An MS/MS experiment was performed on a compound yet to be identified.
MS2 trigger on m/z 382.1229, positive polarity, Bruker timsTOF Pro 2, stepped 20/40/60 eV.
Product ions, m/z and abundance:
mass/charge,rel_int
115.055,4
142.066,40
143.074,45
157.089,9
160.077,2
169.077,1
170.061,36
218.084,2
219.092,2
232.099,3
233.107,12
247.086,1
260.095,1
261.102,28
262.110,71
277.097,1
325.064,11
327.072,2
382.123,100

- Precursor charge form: [M+H]+
- For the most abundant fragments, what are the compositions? 262.110 C17H14N2O+; 143.074 C10H9N+; 142.066 C10H8N+
- Which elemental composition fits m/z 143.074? C10H9N+
- Neutral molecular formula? C20H19N3O3S
- What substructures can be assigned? amide, sulfonamide, benzene ring, pyridine
- Tentative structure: Cc1cc(C(=O)Nc2ccc(S(=O)(=O)NC3CC3)cc2)c2ccccc2n1
